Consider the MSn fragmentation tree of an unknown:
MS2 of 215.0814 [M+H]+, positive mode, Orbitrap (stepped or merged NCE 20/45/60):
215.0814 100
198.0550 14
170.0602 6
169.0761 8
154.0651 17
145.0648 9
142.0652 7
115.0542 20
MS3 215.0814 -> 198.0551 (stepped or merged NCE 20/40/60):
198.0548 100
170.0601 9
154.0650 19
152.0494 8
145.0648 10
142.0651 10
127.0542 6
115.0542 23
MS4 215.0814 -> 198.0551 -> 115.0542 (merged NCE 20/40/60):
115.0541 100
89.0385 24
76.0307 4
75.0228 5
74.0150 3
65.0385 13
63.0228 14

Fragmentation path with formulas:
C12H11N2O2+ -(H3N)-> C12H8NO2+
Question: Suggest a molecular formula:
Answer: C12H10N2O2
Question: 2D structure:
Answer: Nc1ncc(C(=O)O)cc1-c1ccccc1
